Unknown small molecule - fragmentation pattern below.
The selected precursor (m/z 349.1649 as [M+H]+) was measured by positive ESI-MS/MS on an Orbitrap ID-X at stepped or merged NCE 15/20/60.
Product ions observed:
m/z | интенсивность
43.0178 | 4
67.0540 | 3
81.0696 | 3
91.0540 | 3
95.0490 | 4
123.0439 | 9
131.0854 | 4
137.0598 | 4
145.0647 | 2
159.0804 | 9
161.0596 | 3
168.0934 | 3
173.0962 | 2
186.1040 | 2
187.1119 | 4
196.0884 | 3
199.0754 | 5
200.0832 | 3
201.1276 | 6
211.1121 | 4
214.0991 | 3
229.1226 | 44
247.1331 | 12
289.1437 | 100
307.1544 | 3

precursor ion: C19H25O6+
formula: C19H24O6
rdbe: 8
class: Lipids and lipid-like molecules > Prenol lipids > Sesquiterpenoids
groups: ester; ketone; furan
smiles: CC(=O)OC1CCC(C)C2(C)C(OC(C)=O)c3c(C)coc3C(=O)C12
